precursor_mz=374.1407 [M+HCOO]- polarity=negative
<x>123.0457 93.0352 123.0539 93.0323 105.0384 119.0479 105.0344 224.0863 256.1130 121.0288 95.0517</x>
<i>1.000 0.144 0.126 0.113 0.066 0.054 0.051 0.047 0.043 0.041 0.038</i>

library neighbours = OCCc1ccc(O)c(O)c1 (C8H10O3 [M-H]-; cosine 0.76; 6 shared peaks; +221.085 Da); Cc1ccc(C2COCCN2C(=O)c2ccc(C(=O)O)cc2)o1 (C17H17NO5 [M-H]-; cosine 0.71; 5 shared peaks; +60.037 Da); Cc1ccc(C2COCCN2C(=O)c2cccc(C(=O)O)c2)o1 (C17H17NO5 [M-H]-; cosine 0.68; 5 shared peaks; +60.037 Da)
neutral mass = 329.1427
formula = C19H20FNO3
fragments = 224.0863 C15H11FN-, 123.0457 C7H7O2-, 121.0288 C7H5O2-, 105.0344 C7H5O-
smiles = CC(Oc1cccc(CO)c1)C(=O)NC1(c2ccc(F)cc2)CC1
instrument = Bruker timsTOF Pro 2
collision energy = 60 eV
ccs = 183.9
